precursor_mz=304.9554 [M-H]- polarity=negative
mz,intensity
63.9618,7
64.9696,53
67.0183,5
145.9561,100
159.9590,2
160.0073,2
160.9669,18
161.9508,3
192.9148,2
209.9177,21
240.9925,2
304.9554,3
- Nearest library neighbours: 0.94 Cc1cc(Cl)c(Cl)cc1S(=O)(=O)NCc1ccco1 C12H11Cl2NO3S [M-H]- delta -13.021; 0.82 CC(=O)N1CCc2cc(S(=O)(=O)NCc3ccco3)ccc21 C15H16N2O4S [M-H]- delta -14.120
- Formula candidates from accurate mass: C8H10Cl2FO5P (-0.1 ppm), C6H6ClF3N4OS2 (+1.0 ppm), C10H8Cl2N2O3S (-1.9 ppm), C7H2ClF2N6O2P (-2.2 ppm), C8H6N2O7S2 (+3.4 ppm); 31 CHNOPSFCl formulas within 5 ppm
- What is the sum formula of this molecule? C10H8Cl2N2O3S
- Give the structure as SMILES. c1(S(=O)(=O)NCc2ccco2)cnc(Cl)c(Cl)c1
- Which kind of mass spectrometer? Orbitrap ID-X
- Collision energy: 45% (normalized)
